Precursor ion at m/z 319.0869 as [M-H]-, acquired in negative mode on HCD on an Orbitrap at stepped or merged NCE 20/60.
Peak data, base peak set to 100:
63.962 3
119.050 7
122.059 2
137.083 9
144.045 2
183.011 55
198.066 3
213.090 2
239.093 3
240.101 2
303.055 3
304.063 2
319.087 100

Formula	C14H16N4O3S
Smiles	CN(C)c1ncc(NS(=O)(=O)c2ccc3c(c2)CCO3)cn1
